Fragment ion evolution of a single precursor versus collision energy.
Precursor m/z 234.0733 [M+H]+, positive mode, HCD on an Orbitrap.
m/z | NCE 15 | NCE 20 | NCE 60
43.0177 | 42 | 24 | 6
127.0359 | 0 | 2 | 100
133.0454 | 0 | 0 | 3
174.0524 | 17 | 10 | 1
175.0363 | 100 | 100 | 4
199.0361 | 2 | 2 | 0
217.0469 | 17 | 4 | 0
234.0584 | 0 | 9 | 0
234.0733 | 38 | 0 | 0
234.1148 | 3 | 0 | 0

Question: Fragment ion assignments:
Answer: 217.0469 C10H8F3O2+, 174.0524 C8H7F3N+, 127.0359 C7H5F2+, 43.0177 C2H3O+
Question: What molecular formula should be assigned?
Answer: C10H10F3NO2
Question: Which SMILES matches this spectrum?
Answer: NC(CC(=O)O)c1ccc(C(F)(F)F)cc1
